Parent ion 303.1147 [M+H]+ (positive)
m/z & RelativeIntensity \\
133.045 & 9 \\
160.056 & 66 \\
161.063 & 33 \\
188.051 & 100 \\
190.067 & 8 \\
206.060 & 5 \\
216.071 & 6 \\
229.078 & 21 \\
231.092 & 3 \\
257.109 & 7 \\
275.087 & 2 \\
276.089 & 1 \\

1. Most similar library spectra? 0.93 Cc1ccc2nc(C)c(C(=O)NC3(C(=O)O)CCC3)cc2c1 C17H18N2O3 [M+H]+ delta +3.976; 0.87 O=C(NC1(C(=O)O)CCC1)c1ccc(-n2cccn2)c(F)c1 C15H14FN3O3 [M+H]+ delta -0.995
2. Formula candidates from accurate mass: C16H15FN2O3 (+2.5 ppm), C10H16FN6O2P (+5.9 ppm), C16H15F5 (-6.5 ppm), C11H24ClFN2S2 (+6.9 ppm), C11H18N4O4S (+8.4 ppm); 50 CHNOPSFCl formulas within 10 ppm
3. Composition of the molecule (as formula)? C16H15FN2O3
4. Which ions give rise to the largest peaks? 229.078 C13H10FN2O+, 190.067 C11H9FNO+, 188.051 C11H7FNO+, 161.063 C10H8FN+, 160.056 C10H7FN+
5. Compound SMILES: Cc1nc2cc(F)ccc2cc1C(=O)NC1(C(=O)O)CCC1
6. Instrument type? Bruker timsTOF Pro 2
7. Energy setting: 40 eV
8. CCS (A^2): 170.9
